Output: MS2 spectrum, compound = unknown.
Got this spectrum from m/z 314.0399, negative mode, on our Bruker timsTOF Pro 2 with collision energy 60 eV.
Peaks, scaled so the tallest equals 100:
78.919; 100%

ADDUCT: [M-H]-
FORMULA: C13H18BrNO3
SMILES: O=C(O)CCC1CCCN(Cc2ccc(Br)o2)C1
